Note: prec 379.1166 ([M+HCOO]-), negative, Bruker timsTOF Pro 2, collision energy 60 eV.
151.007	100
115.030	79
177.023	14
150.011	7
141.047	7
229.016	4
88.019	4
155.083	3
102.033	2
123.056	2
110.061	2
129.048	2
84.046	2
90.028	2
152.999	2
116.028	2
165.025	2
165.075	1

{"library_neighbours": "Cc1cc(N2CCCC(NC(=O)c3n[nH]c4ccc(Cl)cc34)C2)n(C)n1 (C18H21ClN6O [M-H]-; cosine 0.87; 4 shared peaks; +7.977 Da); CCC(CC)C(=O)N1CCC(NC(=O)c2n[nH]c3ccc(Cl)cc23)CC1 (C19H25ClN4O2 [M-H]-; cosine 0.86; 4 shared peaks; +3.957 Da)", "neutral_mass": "334.1197", "formula": "C16H19ClN4O2", "rdbe": "9", "smiles": "C(#N)c1ccc(N2CCN(C3(C(N)=O)CCOC3)CC2)cc1Cl"}
